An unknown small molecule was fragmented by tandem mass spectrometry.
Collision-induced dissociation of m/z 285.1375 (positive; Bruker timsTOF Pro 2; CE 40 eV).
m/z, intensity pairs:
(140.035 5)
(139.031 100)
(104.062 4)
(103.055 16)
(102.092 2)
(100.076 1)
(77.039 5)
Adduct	[M+H]+
Neutral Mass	284.1292
Precursor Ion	C14H22ClN2O2+
Fragments	139.031 C8H8Cl+; 103.055 C8H7+; 77.039 C6H5+
Diagnostic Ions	77.039 = phenyl
Formula	C14H21ClN2O2
Rdbe	5
Groups	amide, methoxy, tertiary amine, benzene ring, aryl chloride
Smiles	COCCN(Cc1ccc(C)c(Cl)c1)C(C)C(N)=O
Name	2-{[(3-chloro-4-methylphenyl)methyl](2-methoxyethyl)amino}propanamide
